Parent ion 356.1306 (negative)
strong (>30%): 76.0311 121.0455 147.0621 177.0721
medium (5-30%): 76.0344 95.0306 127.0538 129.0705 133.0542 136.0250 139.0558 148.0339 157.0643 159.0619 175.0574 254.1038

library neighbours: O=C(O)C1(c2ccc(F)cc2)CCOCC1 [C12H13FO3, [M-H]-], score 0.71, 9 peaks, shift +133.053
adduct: [M-H]-
neutral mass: 357.1376
formula: C20H20FNO4
smiles: O=C(O)c1ccc(C(=O)NCC2(c3ccc(F)cc3)CCOCC2)cc1
name: 4-({[4-(4-fluorophenyl)oxan-4-yl]methyl}carbamoyl)benzoic acid
instrument: Bruker timsTOF Pro 2
collision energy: 60 eV
ccs: 197.4
